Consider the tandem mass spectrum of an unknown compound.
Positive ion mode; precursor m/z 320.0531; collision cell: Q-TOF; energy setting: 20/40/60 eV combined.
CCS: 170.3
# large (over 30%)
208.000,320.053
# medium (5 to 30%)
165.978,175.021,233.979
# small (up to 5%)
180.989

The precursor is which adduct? [M+H]+
Provide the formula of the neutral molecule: C14H13N3O2S2
SMILES: O=C(CC1CCCO1)Nc1nc2ccc3scnc3c2s1
